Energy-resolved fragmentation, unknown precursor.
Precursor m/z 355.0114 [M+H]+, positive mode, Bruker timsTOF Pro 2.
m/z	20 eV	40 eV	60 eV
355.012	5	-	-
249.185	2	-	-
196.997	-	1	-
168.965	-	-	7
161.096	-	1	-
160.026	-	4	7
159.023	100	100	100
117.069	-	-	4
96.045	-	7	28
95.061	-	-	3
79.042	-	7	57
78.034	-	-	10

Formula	C14H15BrN2O2S
Smiles	CC(C)(NS(=O)(=O)c1cccnc1)c1ccc(Br)cc1
